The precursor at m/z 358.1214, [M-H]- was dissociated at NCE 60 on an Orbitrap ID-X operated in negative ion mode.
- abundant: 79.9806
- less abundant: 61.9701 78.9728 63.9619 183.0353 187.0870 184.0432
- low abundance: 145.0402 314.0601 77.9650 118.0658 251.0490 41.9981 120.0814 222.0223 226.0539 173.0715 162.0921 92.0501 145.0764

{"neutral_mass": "359.1304", "formula": "C18H21N3O3S", "precursor_ion": "C18H20N3O3S-", "diagnostic_ions": "41.9981 = cyanate", "rdbe": "10", "smiles": "Cc1cc(S(N)(=O)=O)cc(C(=O)N2CCCC2c2ccncc2)c1C"}
